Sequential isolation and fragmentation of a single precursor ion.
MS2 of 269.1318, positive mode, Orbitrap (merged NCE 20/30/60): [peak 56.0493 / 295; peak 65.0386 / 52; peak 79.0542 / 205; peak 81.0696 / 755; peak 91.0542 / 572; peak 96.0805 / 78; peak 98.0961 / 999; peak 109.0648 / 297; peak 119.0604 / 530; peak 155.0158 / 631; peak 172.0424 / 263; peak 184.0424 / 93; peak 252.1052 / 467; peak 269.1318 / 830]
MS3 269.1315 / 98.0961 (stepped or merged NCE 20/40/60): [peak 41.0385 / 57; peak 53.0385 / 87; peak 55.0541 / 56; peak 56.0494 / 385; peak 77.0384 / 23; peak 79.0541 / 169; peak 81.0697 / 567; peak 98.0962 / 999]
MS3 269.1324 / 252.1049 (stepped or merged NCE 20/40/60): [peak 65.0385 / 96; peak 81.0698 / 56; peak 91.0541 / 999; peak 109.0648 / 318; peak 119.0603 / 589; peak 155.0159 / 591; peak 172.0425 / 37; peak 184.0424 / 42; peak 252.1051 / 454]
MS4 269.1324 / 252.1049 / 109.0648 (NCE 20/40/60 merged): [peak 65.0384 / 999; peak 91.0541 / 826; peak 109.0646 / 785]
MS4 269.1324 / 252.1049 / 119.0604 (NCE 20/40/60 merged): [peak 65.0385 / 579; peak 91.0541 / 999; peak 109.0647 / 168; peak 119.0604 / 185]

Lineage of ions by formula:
C13H21N2O2S+, minus C7H9NO2S gives C6H12N+
C13H21N2O2S+, minus H3N gives C13H18NO2S+
Adduct	[M+H]+
Formula	C13H20N2O2S
Smiles	Cc1ccc(S(=O)(=O)NC2CCCCC2N)cc1
